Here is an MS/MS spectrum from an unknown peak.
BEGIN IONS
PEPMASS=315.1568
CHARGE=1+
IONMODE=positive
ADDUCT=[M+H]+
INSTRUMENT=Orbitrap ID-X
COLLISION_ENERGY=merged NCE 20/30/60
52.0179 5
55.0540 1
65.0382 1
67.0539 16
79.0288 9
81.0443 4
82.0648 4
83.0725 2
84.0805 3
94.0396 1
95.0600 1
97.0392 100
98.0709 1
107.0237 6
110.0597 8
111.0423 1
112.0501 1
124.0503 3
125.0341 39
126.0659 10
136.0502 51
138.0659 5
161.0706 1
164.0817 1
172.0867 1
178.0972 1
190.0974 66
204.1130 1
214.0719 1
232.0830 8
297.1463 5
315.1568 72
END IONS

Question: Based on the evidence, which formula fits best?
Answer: C15H18N6O2
Question: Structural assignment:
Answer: COc1nccnc1NC1CCN(C(=O)c2cnccn2)CC1
Question: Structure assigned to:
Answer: 3-METHOXY-N-[1-(PYRAZINE-2-CARBONYL)PIPERIDIN-4-YL]PYRAZIN-2-AMINE
